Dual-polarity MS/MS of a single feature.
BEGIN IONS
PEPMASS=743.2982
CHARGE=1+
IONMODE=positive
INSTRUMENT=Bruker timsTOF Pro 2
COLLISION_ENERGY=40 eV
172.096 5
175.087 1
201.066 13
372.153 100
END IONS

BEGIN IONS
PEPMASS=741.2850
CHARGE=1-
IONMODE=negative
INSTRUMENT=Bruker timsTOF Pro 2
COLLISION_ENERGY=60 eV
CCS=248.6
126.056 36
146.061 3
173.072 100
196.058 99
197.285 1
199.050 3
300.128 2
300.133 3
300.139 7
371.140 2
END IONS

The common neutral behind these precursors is 371.1455 from 743.2982 as [2M+H]+, 371.1461 from 741.2850 as [2M-H]-.
Molecular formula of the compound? C17H20F3N3O3
Which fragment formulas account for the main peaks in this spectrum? from the [2M-H]- precursor, 173.072 C10H9N2O-, 146.061 C9H8NO-, 126.056 C6H8NO2-
Give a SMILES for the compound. CC(C)C(NC(=O)NCc1cc(=O)[nH]c2ccccc12)C(O)C(F)(F)F
